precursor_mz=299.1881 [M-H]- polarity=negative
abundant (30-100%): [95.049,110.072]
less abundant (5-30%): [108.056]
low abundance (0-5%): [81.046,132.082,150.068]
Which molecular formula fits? C17H24N4O
Formula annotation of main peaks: 110.072 C5H8N3-, 108.056 C5H6N3-, 81.046 C4H5N2-
Compound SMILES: c1(NCC(=O)Nc2cc(C)nn2C)ccc(C(C)(C)C)cc1
Which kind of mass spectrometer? Bruker timsTOF Pro 2
Energy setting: 60 eV
CCS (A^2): 190.2
